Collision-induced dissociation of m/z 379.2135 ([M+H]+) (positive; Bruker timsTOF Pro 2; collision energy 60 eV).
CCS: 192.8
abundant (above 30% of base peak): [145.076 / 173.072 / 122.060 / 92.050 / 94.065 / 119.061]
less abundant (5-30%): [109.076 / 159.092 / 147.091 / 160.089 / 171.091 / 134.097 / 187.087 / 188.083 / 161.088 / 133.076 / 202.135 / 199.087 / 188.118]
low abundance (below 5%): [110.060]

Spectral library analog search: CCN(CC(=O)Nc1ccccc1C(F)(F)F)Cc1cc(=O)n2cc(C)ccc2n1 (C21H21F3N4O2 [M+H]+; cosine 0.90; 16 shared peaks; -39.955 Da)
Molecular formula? C22H26N4O2
Structural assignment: c12nc(CN(CC)CC(=O)Nc3c(C)cccc3C)cc(=O)n1cccc2C
